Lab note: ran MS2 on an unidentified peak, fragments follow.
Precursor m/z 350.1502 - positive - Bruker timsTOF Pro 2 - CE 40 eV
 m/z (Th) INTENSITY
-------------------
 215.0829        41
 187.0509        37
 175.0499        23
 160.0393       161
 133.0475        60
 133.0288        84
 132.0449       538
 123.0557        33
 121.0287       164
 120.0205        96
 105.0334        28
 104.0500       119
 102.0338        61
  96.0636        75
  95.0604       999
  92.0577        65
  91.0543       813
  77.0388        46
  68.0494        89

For [M+H]+ the neutral molecule weighs 350.1502 - 1.0073 = 349.1429.
My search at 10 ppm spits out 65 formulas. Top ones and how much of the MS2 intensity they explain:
C20H19N3O3 +0.8 ppm, 98%
C17H20FN3O4 -2.5 ppm, 98%
C14H20N7O2P +3.8 ppm, 98%
C13H16FN9O2 +5.2 ppm, 98%
Fragment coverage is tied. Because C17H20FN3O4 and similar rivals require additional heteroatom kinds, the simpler C20H19N3O3 is chosen (+0.8 ppm; RDBE 13).
Candidate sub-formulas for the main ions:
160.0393 C9H6NO2+, loss of C11H14N2O
132.0449 C8H6NO+, loss of C12H14N2O2
121.0287 C7H5O2+, loss of C13H15N3O
95.0604 C5H7N2+, loss of C15H13NO3
91.0543 C7H7+, loss of C13H13N3O3; benzyl/tropylium
Matched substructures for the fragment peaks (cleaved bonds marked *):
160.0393 *CNC(=O)c1ccccc1OC*
132.0449 *C(=O)NCc1ccccc1
121.0287 *Oc1ccccc1C(*)=O
91.0543 *Cc1ccccc1
Answer: N-benzyl-2-[(3-cyclopropyl-1,2,4-oxadiazol-5-yl)methoxy]benzamide; C20H19N3O3; O=C(NCc1ccccc1)c1ccccc1OCc1nc(C2CC2)no1
Other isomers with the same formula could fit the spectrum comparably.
